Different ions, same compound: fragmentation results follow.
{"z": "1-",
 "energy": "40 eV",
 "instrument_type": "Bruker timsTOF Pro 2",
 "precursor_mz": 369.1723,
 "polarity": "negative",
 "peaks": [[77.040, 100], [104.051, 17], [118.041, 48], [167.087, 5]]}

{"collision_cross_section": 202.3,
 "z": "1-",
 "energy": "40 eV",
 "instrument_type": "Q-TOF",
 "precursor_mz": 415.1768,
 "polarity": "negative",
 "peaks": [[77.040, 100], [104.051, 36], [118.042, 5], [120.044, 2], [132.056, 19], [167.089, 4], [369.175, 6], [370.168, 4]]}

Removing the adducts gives 370.1796 from 369.1723 as [M-H]-, 370.1786 from 415.1768 as [M+HCOO]-.
1. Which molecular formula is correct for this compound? C23H22N4O
2. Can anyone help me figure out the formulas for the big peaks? from the [M-H]- precursor, 167.087 C13H11-, 118.041 C6H4N3-, 77.040 C6H5-
3. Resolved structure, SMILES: O=C(Cn1nnc2ccccc21)NCCC(c1ccccc1)c1ccccc1
